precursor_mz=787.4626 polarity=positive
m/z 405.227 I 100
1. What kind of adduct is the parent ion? [2M+Na]+
2. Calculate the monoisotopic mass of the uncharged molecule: 382.2369
3. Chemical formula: C22H30N4O2
4. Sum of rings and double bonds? 10
5. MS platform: Bruker timsTOF Pro 2
6. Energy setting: stepped 20/40/60 eV
7. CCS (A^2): 282.1
